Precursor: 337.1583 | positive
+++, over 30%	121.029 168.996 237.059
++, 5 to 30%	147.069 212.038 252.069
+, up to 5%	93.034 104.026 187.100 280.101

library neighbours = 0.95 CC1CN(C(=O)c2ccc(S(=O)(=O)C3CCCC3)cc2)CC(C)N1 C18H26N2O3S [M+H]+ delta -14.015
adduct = [M+H]+
neutral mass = 336.1508
formula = C17H24N2O3S
fragments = 237.059 C12H13O3S+; 212.038 C9H10NO3S+; 168.996 C7H5O3S+
smiles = CC1CNCCN1C(=O)c1ccc(S(=O)(=O)C2CCCC2)cc1
instrument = Bruker timsTOF Pro 2
collision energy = 40 eV
ccs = 191.5
